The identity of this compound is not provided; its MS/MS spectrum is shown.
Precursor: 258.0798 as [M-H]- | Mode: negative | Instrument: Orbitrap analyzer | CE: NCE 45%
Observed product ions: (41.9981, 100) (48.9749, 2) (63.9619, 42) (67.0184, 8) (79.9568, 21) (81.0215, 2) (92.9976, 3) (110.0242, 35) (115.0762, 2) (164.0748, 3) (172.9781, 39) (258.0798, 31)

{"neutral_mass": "259.0878", "diagnostic_ions": "41.9981 = cyanate", "formula": "C11H17NO4S", "rdbe": "4", "smiles": "CCC(CC)CS(=O)(=O)NC(=O)c1ccco1"}
